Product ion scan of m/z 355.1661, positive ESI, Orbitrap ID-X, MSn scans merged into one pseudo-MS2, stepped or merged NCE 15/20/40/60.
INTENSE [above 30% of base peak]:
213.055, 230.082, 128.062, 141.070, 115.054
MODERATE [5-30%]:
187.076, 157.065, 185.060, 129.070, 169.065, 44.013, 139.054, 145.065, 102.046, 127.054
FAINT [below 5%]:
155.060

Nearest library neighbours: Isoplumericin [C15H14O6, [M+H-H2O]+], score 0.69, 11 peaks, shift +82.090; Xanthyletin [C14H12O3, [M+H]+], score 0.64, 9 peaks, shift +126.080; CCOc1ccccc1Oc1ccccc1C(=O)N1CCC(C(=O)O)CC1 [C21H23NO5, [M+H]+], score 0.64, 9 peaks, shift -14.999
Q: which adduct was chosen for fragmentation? [M+H]+
Exact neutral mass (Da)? 354.1580
Best-fit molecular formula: C20H22N2O4
Molecular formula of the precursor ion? C20H23N2O4+
What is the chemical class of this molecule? Biphenyls and derivatives
Substructures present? amide, phenol, carbamate, benzene ring
Enter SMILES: NC(=O)c1cccc(-c2cc(OC(=O)NC3CCCCC3)ccc2O)c1
